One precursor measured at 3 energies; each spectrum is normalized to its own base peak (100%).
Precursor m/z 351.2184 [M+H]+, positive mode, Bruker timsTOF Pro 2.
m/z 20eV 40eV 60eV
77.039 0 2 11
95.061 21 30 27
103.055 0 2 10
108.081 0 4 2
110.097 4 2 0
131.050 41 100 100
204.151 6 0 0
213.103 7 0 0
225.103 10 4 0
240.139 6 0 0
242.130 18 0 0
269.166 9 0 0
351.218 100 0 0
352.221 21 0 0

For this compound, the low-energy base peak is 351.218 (C21H27N4O+) and the high-energy base peak is 131.050 (C9H7O+).
Formula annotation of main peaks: 242.130 C14H16N3O+, 225.103 C14H13N2O+, 131.050 C9H7O+, 103.055 C8H7+, 95.061 C5H7N2+, 77.039 C6H5+. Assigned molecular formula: C21H26N4O. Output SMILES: Cn1ccnc1CN(Cc1cc2ccccc2o1)C1CC12CCNCC2.
